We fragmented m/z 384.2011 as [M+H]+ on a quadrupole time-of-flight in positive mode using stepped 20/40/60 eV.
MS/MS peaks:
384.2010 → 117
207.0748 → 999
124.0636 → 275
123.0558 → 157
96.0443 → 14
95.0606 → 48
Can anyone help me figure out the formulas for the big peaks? 207.0748 C8H10F3N2O+, 123.0558 C6H7N2O+, 95.0606 C5H7N2+. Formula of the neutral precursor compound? C18H24F3N5O. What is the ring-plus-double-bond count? 8. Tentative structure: C1CN(Cc2c(C)nn(C)c2OCC(F)(F)F)CC1CNc1ccccn1.
